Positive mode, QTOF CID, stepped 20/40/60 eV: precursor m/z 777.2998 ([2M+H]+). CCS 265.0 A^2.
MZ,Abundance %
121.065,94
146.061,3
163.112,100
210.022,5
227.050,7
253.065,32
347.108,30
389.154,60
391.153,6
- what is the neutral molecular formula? C20H24N2O4S
- Assign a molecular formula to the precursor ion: C40H49N4O8S2+
- Which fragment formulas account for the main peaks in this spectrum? 210.022 C9H8NO3S+; 163.112 C11H15O+; 146.061 C9H8NO+; 121.065 C8H9O+
- Proposed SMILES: CC(C)Oc1ccc(C(C)NS(=O)(=O)c2ccc3c(c2)C(=O)NCC3)cc1
